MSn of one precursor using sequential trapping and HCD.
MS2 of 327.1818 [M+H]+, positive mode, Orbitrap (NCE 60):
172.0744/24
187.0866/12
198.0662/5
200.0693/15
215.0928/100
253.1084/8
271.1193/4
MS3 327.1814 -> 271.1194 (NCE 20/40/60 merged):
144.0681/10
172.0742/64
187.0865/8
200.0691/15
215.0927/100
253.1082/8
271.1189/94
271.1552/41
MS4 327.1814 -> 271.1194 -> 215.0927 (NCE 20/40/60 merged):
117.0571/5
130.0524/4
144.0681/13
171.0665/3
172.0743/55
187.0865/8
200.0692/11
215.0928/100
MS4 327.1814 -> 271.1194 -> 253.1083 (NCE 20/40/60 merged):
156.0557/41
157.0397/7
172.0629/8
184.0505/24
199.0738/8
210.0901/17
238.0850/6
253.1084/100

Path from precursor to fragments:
C18H23N4O2+ -(C4H8)-> C14H15N4O2+ -(C3H4O)-> C11H11N4O+
C18H23N4O2+ -(C4H8)-> C14H15N4O2+ -(H2O)-> C14H13N4O+
Formula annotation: C18H22N4O2. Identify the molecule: N-(1-isobutyl-6-methoxy-1H-pyrazolo[3,4-b]quinolin-3-yl)propanamide. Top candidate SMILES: CCC(=O)Nc1nn(CC(C)C)c2nc3ccc(OC)cc3cc12.
